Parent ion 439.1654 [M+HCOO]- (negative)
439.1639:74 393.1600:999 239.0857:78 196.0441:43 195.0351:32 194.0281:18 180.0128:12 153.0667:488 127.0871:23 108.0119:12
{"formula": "C18H26N4O4S", "neutral_losses": "CH2O2 (formic acid from the adduct) to 393.1600", "rdbe": "8", "smiles": "CN(C)S(=O)(=O)c1cccc2c1CCN(C(=O)NCC1(C)CCC(=O)N1)C2", "instrument": "Bruker timsTOF Pro 2", "collision_energy": "stepped 20/40/60 eV", "ccs": "195.4"}
